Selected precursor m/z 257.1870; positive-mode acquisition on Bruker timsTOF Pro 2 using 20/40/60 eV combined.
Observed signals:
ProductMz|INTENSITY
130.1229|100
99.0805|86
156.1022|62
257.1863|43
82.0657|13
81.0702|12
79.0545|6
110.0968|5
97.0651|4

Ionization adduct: [M+H]+. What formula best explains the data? C13H24N2O3. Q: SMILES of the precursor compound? CN(CC1CCOCC1)C(=O)NC1CCOCC1.
